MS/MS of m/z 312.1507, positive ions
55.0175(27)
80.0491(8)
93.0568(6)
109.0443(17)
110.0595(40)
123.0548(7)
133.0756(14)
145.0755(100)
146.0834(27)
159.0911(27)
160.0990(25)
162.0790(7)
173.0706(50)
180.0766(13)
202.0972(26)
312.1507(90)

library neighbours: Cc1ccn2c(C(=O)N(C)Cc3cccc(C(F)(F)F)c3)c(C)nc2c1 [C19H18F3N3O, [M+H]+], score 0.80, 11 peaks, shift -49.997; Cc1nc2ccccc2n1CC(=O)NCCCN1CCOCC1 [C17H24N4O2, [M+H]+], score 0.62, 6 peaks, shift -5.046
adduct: [M+H]+
formula: C18H18FN3O
diagnostic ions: 109.0443 = fluorobenzyl
groups: amide, benzene ring, pyridine, imidazole, aryl fluoride
smiles: c12ccc(C)cn1c(C(=O)N(C)Cc1ccc(F)cc1)c(C)n2
instrument: Orbitrap ID-X
collision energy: 45% (normalized)
